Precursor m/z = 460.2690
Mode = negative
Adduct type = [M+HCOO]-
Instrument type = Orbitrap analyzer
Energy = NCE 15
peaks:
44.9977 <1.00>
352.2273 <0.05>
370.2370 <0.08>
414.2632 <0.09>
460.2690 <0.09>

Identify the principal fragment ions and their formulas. 414.2632 C25H36NO4-; 370.2370 C23H32NO3-; 352.2273 C23H30NO2-
Top-ranked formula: C25H37NO4
Compound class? Eicosanoids
Top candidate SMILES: CCNC(=O)CCCC=CCC1C(O)CC(O)C1C=CC(O)CCc1ccccc1
Name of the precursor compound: Bimatoprost
